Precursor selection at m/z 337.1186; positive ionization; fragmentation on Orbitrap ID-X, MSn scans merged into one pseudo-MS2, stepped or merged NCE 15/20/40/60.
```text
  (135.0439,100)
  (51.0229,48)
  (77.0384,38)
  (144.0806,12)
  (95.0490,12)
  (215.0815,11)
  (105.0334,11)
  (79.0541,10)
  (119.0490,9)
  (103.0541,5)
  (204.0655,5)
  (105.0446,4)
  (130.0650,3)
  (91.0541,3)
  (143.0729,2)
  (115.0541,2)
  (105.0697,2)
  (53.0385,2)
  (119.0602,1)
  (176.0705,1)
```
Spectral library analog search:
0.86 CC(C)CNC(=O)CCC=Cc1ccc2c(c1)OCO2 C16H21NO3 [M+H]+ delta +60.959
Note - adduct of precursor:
[M+H]+
Molecular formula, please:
C19H16N2O4
Diagnostic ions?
135.0439 = methylenedioxybenzyl or methoxybenzoyl; 91.0541 = benzyl/tropylium; 77.0384 = phenyl
What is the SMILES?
Cc1ccc(-c2cc(C(=O)NCc3ccc4c(c3)OCO4)no2)cc1
Assigned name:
N-(1,3-benzodioxol-5-ylmethyl)-5-(4-methylphenyl)-3-isoxazolecarboxamide
